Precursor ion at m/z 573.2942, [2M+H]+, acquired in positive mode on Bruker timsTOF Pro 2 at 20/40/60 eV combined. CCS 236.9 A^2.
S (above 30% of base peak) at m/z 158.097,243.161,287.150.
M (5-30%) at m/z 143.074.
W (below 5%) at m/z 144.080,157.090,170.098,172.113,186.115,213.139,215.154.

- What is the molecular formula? C15H18N4O2
- Assigned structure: CCN1CCc2c(cccc2-n2nnc(C(=O)O)c2C)C1
